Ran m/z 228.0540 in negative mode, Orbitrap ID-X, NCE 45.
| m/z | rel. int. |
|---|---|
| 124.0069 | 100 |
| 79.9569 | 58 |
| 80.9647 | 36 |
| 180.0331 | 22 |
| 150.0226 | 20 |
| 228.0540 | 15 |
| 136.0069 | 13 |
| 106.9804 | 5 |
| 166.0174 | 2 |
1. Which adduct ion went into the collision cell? [M-H]-
2. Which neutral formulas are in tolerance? C7H8FN5O3 (+0.7 ppm), C8H12N3O3P (-1.5 ppm), C6H15NO6S (-3.2 ppm); 6 CHNOPSFCl formulas within 5 ppm
3. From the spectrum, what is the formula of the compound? C6H15NO6S
4. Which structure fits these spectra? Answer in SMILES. OCC(CO)(CO)NCCS(=O)(=O)O
5. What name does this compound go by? TES
